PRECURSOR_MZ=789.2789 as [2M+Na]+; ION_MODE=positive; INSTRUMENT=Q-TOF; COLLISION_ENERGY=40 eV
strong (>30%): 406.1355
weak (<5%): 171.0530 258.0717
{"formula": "C18H20F3N3O3", "name": "3-[3-(4-methoxyphenyl)-1,2,4-oxadiazol-5-yl]-1-[3-(trifluoromethyl)piperidin-1-yl]propan-1-one", "smiles": "COc1ccc(-c2noc(CCC(=O)N3CCCC(C(F)(F)F)C3)n2)cc1"}
